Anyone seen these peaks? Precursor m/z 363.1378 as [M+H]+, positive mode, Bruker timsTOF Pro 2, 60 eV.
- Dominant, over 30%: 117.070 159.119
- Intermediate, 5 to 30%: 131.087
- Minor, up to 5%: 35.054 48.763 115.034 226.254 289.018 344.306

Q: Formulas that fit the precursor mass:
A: C18H22N2O4S (+1.4 ppm), C19H23FN2S2 (+5.1 ppm), C11H27N2O7PS (+7.9 ppm); 103 CHNOPSFCl formulas within 10 ppm
Q: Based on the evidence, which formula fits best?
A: C18H22N2O4S
Q: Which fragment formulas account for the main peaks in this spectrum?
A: 131.087 C10H11+; 117.070 C9H9+
Q: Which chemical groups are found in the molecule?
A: amide; sulfonamide; benzene ring; furan
Q: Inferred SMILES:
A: CNS(=O)(=O)c1ccc(C(=O)NC(C)c2ccc3c(c2)CCCC3)o1
